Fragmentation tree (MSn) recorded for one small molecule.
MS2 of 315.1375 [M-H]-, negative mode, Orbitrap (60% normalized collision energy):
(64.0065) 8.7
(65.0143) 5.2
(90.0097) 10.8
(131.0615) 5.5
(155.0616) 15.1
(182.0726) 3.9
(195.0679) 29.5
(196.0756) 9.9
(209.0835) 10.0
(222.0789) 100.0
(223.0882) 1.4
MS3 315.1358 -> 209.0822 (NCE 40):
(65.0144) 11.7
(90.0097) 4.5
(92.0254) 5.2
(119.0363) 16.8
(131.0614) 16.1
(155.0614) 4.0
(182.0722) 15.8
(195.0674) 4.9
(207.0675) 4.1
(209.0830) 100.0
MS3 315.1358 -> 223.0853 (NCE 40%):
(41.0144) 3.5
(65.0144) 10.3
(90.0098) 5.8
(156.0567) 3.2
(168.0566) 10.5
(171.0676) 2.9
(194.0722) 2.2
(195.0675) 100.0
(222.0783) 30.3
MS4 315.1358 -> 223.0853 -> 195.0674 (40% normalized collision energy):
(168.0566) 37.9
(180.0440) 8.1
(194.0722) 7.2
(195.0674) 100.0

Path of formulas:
C18H15N6- -(C6H6N2)-> C12H9N4-
C18H15N6- -(C6H6N)-> C12H9N5- -(CH2N)-> C11H7N4-
1. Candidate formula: C18H16N6
2. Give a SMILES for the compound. n1cnc2c(cnn2-c2cccc(C)c2)c1NCc1cccnc1
